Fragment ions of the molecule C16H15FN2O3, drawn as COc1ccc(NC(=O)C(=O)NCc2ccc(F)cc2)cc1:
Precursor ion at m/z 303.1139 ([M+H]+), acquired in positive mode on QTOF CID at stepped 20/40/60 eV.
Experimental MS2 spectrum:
abundant [30-100%]: 109.0452
less abundant [5-30%]: 83.0288, 162.0559
low abundance [0-5%]: 207.0779
CCS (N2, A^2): 165.6
